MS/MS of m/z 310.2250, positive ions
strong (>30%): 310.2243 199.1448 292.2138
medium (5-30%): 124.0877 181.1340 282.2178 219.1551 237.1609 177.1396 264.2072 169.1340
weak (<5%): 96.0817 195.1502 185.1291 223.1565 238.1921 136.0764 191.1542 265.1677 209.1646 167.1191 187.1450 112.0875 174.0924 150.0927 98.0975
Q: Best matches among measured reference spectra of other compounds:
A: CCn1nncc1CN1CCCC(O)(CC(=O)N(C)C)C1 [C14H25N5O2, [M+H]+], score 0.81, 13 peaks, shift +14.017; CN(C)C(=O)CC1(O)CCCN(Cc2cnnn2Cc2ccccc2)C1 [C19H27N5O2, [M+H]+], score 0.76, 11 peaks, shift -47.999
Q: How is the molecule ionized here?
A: [M+H]+
Q: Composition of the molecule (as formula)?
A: C15H27N5O2
Q: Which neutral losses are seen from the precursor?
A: H2O (water) to 292.2138
Q: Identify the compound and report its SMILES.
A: CCn1nnc(C)c1CN1CCCC(O)(CC(=O)N(C)C)C1
Q: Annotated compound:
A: 2-{1-[(1-ethyl-4-methyl-1H-1,2,3-triazol-5-yl)methyl]-3-hydroxypiperidin-3-yl}-N,N-dimethylacetamide
Q: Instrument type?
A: Bruker timsTOF Pro 2
Q: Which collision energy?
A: 20 eV
Q: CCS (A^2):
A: 173.1
